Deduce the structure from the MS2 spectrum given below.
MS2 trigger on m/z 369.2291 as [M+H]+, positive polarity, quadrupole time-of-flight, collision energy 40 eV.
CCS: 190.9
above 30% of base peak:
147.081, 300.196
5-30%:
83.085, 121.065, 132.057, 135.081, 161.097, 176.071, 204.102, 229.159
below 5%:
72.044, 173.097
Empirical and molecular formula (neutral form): C21H28N4O2. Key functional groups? amide; methoxy; benzene ring. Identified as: 1-(3-cyclohexyl-7-methoxy-1,2,3,4-tetrahydroisoquinolin-2-yl)-3-(1H-1,2,4-triazol-1-yl)propan-1-one. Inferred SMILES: COc1ccc2c(c1)CN(C(=O)CCn1cncn1)C(C1CCCCC1)C2.
